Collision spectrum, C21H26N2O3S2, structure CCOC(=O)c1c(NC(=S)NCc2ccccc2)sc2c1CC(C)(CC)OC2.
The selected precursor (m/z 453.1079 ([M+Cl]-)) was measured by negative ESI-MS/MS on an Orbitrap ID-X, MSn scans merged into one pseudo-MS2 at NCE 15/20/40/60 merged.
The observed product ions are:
Peak m/z,abundance %,Ion
56.9801,3,C2HS-
64.0190,3,
65.9982,15,
90.0345,19,
122.0066,5,C6H4NS-
139.9929,3,
150.0011,100,
169.0321,3,C8H9O2S-
196.0428,7,C9H10NO2S-
222.0584,25,C11H12NO2S-
268.1000,65,C13H18NO3S-
345.0718,2,
417.1299,31,C21H25N2O3S2-
